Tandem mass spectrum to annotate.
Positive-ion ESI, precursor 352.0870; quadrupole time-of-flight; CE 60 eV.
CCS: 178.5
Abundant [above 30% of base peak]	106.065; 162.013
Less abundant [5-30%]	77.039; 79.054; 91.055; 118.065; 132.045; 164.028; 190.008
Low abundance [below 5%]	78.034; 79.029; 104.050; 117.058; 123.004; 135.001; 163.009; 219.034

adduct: [M+H]+
formula: C17H13N5O2S
smiles: O=C1CN(C(=O)c2cnc(-c3ncccn3)s2)Cc2ccccc2N1
